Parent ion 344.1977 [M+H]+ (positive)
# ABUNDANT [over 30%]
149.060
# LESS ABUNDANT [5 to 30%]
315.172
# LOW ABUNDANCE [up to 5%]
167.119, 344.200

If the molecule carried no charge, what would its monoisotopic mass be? 343.1896. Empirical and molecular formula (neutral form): C19H25N3O3. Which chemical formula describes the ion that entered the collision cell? C19H26N3O3+. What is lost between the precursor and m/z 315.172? CH3N. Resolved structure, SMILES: CCn1nccc1C1OCCC1CNCc1ccc2c(c1)OCCO2. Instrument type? Bruker timsTOF Pro 2. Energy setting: 20 eV. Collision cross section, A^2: 182.4.
